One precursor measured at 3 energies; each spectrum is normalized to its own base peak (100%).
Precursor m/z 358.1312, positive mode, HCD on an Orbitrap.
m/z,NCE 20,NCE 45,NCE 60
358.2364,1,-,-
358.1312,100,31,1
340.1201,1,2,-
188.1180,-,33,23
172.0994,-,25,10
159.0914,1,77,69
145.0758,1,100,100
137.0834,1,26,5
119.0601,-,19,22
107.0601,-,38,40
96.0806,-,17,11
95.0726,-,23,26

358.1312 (C19H21ClN3O2+) rules the low-energy spectrum, and 145.0758 (C9H9N2+) rules the high-energy one.
Adduct: [M+H]+
Fragments: 188.1180 C11H14N3+, 172.0994 C11H12N2+, 159.0914 C10H11N2+, 145.0758 C9H9N2+, 119.0601 C7H7N2+, 107.0601 C6H7N2+, 96.0806 C6H10N+, 95.0726 C6H9N+
Formula: C19H20ClN3O2
Smiles: N1(c2ccccn2)CC2CCN(C(=O)COc3ccc(Cl)cc3)C2C1
